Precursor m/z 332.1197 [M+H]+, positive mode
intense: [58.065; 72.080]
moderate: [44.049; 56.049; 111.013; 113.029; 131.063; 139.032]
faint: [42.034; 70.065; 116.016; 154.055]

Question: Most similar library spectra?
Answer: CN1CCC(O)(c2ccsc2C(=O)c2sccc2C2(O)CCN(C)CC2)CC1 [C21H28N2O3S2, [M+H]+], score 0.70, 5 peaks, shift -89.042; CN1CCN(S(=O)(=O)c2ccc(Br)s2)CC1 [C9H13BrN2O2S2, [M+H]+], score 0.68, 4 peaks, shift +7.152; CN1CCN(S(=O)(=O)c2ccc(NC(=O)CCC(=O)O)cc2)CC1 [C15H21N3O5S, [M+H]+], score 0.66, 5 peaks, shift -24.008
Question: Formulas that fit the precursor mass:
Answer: C14H22ClN3O2S (+0.9 ppm), C12H21N5O2S2 (-3.8 ppm), C10H15F2N9S (-4.5 ppm); 32 CHNOPSFCl formulas within 5 ppm
Question: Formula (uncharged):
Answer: C12H21N5O2S2
Question: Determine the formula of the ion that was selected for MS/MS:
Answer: C12H22N5O2S2+
Question: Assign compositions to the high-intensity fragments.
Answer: 131.063 C5H11N2S+; 58.065 C3H8N+; 56.049 C3H6N+
Question: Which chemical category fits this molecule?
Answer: Azoles / Thiazoles
Question: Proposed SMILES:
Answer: c1sc(CN(C)C)nc1CSCCNC(=C[N+](=O)[O-])NC
Question: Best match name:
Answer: Axid Ar
Question: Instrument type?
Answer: Orbitrap ID-X
Question: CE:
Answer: NCE 60%
